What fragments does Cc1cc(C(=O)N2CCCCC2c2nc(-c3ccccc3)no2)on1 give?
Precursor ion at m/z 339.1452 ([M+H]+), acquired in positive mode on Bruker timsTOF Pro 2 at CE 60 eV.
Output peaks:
82.029   772 C4H4NO+; 84.081   101 C5H10N+; 110.024   1000 C5H4NO2+
193.098   29 C10H13N2O2+
Ion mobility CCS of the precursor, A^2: 181.0
